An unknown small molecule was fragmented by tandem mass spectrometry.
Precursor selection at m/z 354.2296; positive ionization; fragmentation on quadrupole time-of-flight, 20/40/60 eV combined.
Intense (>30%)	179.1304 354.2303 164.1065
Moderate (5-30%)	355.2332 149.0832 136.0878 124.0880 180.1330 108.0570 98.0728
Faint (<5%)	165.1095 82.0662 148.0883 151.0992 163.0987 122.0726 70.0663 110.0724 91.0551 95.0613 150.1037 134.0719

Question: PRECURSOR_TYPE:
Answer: [M+H]+
Question: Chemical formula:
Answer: C20H27N5O
Question: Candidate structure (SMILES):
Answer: C1CN(CC(=O)N(Cc2ccccc2)C2CC2)CCN1c1cc(C)[nH]n1
